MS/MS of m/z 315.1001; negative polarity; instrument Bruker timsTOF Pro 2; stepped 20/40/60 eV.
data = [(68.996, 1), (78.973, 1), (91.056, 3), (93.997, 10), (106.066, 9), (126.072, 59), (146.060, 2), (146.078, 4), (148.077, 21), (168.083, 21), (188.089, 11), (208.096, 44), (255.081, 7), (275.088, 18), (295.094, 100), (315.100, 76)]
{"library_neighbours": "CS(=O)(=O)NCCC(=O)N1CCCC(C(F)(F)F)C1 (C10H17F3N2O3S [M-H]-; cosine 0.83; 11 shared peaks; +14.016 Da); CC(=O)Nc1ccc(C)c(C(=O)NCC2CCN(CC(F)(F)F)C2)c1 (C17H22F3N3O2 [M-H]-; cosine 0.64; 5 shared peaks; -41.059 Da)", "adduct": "[M-H]-", "neutral_mass": "316.1068", "candidate_formulas": "C12H23F2O3PS (+0.1 ppm), C13H23ClF2O2S (-0.5 ppm), C11H19F3N2O3S (+1.7 ppm), C17H20N2S2 (+1.9 ppm), C9H19ClF2N6S (+8.0 ppm); 57 CHNOPSFCl formulas within 10 ppm", "formula": "C11H19F3N2O3S", "fragments": "295.094 C11H17F2N2O3S-; 208.096 C9H13F3NO-; 168.083 C9H11FNO-; 148.077 C9H10NO-; 126.072 C7H9FN-", "smiles": "CC1C(C(F)(F)F)CCCN1C(=O)CCNS(C)(=O)=O"}
